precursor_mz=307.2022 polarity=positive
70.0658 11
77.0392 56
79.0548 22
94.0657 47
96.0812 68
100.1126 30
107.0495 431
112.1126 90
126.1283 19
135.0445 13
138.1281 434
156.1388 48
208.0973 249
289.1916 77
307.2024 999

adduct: [M+H]+
candidate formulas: C17H26N2O3 (+1.9 ppm), C15H28F2N2S (+2.6 ppm), C17H26F4 (-7.0 ppm); 15 CHNOPSFCl formulas within 10 ppm
formula: C17H26N2O3
fragments: 208.0973 C11H14NO3+; 138.1281 C9H16N+; 107.0495 C7H7O+
diagnostic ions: 77.0392 = phenyl
smiles: CC1CCN(CC(O)CNC(=O)Cc2cccc(O)c2)CC1
instrument: Bruker timsTOF Pro 2
collision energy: stepped 20/40/60 eV
ccs: 174.4
